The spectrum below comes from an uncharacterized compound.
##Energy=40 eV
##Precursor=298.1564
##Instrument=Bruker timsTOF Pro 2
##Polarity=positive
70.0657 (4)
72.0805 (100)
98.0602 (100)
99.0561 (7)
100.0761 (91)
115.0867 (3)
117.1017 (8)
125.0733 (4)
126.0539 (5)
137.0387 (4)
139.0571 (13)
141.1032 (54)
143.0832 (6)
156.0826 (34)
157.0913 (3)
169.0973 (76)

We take [M+H]+, so the intact neutral weighs 298.1564 - 1.0073 = 297.1491 Da.
Accurate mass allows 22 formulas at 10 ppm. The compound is C14H20FN3O3 (+0.9 ppm, 6 rings plus double bonds).
Fragment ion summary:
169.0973 C8H13N2O2+, loss of C6H8FNO
156.0826 C8H11FNO+, loss of C6H10N2O2
141.1032 C7H13N2O+, loss of C7H8FNO2
139.0571 C8H8FO+, loss of C6H13N3O2
100.0761 C5H10NO+, loss of C9H11FN2O2
98.0602 C5H8NO+, loss of C9H13FN2O2
72.0805 C4H10N+, loss of C10H11FN2O3
For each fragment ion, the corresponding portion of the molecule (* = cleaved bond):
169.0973 *CCNC(=O)NCC(C)(C)C(*)=O
156.0826 *NCCOc1cccc(F)c1
141.1032 *CCNC(=O)NCC(*)(C)C
139.0571 *CCOc1cccc(F)c1
Record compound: 3-({[2-(3-fluorophenoxy)ethyl]carbamoyl}amino)-2,2-dimethylpropanamide [C14H20FN3O3] C(=O)(NCCOc1cccc(F)c1)NCC(C)(C)C(N)=O
